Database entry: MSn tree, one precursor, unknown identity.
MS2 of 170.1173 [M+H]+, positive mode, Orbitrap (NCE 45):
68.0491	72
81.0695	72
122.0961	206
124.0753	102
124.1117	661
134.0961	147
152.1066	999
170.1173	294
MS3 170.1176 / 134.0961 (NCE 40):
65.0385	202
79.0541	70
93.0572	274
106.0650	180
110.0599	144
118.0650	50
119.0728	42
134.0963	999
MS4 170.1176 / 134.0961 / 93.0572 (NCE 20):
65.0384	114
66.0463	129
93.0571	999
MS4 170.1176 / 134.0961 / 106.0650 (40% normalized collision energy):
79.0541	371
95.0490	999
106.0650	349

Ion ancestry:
C9H16NO2+, minus H4O2 gives C9H12N+, minus C3H5 gives C6H7N+
C9H16NO2+, minus H4O2 gives C9H12N+, minus C2H4 gives C7H8N+
Elemental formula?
C9H15NO2
Proposed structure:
O=C(O)C1CC2CCCCN2C1
